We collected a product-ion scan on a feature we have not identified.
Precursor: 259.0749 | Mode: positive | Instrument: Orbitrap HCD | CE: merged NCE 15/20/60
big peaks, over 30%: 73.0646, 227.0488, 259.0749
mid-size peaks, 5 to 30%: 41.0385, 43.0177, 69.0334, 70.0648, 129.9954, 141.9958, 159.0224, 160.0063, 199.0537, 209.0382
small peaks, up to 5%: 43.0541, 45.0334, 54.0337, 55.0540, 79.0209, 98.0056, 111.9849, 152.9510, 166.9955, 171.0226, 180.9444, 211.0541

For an [M+H]+ ion, the uncharged species has mass 259.0749 - 1.0073 = 258.0676 Da.
Exam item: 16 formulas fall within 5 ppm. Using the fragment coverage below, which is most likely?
C8H8F2N6O2 -0.2 ppm, 89%
C10H14N2O4S +0.8 ppm, 96%
C10H11F5O2 -1.2 ppm, 76%
C8H16F2N2OS2 +1.6 ppm, 72%
C9H16ClFO5 +2.3 ppm, 80%
C10H14N2O4S accounts for m/z 141.9958 as C5H4NO2S+, something the runner-up C8H8F2N6O2 cannot do.
C10H14N2O4S explains the most fragment signal, so it is taken as the formula (+0.8 ppm, 5 rings plus double bonds).
My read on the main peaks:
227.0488 C9H11N2O3S+, loss of methanol (CH4O)
209.0382 C9H9N2O2S+, loss of CH6O2
199.0537 C8H11N2O2S+, loss of C2H4O2
159.0224 C5H7N2O2S+, loss of C5H8O2
129.9954 C4H4NO2S+, loss of C6H11NO2
73.0646 C4H9O+, loss of C6H6N2O3S
69.0334 C4H5O+, loss of C6H10N2O3S
43.0177 C2H3O+, loss of C8H12N2O3S
41.0385 C3H5+, loss of C7H10N2O4S
Portions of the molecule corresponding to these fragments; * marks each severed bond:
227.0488 *C(C)(C)C(=O)NCc1nc(C(=O)O)cs1
209.0382 *C(=O)c1csc(CNC(=O)C(*)(C)C)n1
159.0224 *NCc1nc(C(=O)O)cs1
129.9954 *c1nc(C(=O)O)cs1
Match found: C10H14N2O4S / COC(C)(C)C(=O)NCc1nc(C(=O)O)cs1
